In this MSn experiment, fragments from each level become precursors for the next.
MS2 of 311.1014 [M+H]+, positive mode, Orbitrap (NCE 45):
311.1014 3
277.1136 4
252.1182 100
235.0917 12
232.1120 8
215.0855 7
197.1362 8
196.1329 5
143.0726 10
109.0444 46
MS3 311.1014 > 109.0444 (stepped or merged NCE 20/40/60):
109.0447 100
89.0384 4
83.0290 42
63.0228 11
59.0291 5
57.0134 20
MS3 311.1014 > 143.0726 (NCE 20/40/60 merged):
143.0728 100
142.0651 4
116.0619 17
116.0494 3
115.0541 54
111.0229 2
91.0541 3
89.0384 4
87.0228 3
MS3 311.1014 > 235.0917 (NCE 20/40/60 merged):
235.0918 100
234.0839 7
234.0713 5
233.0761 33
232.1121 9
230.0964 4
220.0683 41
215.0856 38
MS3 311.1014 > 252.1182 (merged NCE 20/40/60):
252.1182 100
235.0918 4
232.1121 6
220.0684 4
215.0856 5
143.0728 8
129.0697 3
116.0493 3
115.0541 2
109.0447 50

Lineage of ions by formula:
C18H16FN2S+ -(C11H10N2S)-> C7H6F+
C18H16FN2S+ -(C8H7FNS)-> C10H9N+
C18H16FN2S+ -(CH4N2S)-> C17H12F+
C18H16FN2S+ -(CHNS)-> C17H15FN+
{"formula": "C18H15FN2S", "name": "4-(4-fluorophenyl)-3,4,5,6-tetrahydrobenzo[h]quinazoline-2(1H)-thione", "smiles": "Fc1ccc(C2NC(=S)NC3=C2CCc2ccccc23)cc1"}
